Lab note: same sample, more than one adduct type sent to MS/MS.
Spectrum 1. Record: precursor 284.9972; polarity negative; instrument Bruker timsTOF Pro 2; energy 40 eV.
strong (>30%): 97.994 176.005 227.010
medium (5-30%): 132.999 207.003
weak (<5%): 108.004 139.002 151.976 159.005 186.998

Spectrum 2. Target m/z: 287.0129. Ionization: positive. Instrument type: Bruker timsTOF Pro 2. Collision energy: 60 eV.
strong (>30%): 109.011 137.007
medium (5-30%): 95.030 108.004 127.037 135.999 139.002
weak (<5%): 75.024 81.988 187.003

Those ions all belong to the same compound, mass 286.0045 from 284.9972 as [M-H]-, 286.0056 from 287.0129 as [M+H]+.
Q: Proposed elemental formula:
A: C11H8F2N2OS2
Q: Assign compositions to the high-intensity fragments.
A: from the [M-H]- precursor, 139.002 C7H4FS-, 132.999 C7H3NS-, 97.994 C3H2N2S-
Q: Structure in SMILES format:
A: O=C(Nc1nccs1)c1ccc(SC(F)F)cc1
